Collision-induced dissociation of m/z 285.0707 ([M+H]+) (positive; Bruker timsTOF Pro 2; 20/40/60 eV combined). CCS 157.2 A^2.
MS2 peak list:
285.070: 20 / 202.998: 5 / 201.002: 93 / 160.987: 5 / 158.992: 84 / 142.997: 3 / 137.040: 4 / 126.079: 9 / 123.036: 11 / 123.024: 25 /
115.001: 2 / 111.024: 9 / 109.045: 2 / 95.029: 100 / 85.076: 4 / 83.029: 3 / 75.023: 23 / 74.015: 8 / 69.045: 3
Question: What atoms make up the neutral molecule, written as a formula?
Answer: C12H13FN2O3S
Question: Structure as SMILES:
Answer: CC(C)c1noc(CS(=O)(=O)c2ccccc2F)n1
